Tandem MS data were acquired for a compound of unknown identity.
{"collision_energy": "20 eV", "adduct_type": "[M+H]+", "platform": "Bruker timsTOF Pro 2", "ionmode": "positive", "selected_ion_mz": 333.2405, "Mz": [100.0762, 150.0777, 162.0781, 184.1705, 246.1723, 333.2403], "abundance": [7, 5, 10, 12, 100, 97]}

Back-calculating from [M+H]+, 333.2405 - 1.0073 yields a neutral mass of 332.2332 Da.
14 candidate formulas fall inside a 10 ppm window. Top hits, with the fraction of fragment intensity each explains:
C14H29FN6O2 -1.1 ppm, 96%
C17H28N6O +2.3 ppm, 100%
C15H33N4O2P -2.7 ppm, 100%
C16H33ClN4O -3.2 ppm, 100%
Result: C17H28N6O (+2.3 ppm, RDBE 7). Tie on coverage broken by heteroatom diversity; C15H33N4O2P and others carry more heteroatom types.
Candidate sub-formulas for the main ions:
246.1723 C13H20N5+, loss of morpholine (C4H9NO)
184.1705 C11H22NO+, loss of C6H7N5
162.0781 C7H8N5+, loss of C10H21NO
150.0777 C6H8N5+, loss of C11H21NO
100.0762 C5H10NO+, loss of C12H19N5; methylene-morpholinium
Substructure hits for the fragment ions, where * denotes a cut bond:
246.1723 *C(CNc1ncnc2c1cnn2C)C(CC)CC
184.1705 *CC(C(CC)CC)N1CCOCC1
162.0781 *CNc1ncnc2c1cnn2C
150.0777 *Nc1ncnc2c1cnn2C
Verdict: CCC(CC)C(CNc1ncnc2c1cnn2C)N1CCOCC1 (formula C17H28N6O).
